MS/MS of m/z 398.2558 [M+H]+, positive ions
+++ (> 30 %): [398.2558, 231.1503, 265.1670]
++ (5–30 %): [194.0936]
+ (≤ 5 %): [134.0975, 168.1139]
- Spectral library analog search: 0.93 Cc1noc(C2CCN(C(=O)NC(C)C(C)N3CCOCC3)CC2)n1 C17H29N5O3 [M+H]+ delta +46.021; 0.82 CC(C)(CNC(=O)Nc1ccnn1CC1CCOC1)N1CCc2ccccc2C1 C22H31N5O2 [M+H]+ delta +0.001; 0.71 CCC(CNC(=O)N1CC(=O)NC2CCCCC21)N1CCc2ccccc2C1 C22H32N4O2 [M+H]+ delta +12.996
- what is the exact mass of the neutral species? 397.2478
- Neutral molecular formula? C22H31N5O2
- Suggested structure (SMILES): Cc1noc(C2CCN(C(=O)NCC(C)(C)N3CCc4ccccc4C3)CC2)n1
- Which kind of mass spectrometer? Bruker timsTOF Pro 2
- CE: 20 eV
- Collision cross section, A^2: 199.5
